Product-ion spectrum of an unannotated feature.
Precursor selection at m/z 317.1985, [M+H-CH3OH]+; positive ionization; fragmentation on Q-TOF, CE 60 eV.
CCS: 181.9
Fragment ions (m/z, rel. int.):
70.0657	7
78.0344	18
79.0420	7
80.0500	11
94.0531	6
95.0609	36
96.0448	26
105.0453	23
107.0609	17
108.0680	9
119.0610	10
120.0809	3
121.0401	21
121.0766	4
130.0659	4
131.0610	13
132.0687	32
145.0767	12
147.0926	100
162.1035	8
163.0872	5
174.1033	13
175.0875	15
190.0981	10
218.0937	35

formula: C18H28N4O3
smiles: COC1CC(CO)N(CCC(=O)N2CCN(c3ccccn3)CC2)C1
